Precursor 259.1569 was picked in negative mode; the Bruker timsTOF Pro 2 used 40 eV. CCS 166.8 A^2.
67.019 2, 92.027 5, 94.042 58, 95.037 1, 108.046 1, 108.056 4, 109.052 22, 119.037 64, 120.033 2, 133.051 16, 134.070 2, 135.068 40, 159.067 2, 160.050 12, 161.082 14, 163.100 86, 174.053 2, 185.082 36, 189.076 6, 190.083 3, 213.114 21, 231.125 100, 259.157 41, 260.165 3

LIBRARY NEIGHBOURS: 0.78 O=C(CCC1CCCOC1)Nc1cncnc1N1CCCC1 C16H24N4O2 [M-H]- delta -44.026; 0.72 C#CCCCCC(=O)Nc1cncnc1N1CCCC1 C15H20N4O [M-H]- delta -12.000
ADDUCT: [M-H]-
CANDIDATE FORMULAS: C14H20N4O (+1.8 ppm), C13H25ClN2O (-5.2 ppm), C9H20F4N4 (+6.8 ppm); 8 CHNOPSFCl formulas within 10 ppm
FORMULA: C14H20N4O
FRAGMENTS: 213.114 C12H13N4-; 185.082 C10H9N4-; 161.082 C8H9N4-; 135.068 C6H7N4-; 133.051 C6H5N4-; 119.037 C5H3N4-; 109.052 C4H5N4-; 94.042 C4H4N3-
SMILES: O=C(CC1CCC1)Nc1cncnc1N1CCCC1
